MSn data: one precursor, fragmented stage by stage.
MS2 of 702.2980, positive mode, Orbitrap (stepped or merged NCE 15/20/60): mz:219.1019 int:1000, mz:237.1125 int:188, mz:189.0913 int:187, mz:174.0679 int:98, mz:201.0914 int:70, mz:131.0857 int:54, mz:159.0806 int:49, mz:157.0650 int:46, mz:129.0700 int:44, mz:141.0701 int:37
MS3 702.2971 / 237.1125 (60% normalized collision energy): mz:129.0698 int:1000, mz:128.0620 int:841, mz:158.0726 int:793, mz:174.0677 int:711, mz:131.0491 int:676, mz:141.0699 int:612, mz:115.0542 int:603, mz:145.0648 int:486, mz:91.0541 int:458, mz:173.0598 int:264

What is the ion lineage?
C32H48NO16+, minus C19H31NO12 gives C13H17O4+
{"adduct": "[M+NH4]+", "formula": "C32H44O16", "np_class": "Shikimates and Phenylpropanoids; Lignans; Furanoid lignans", "smiles": "C(c1ccc(OC2OC(CO)C(O)C(O)C2O)c(OC)c1)C1COC(c2ccc(OC3OC(CO)C(O)C(O)C3O)c(OC)c2)C1CO", "name": "Clemastanin B"}
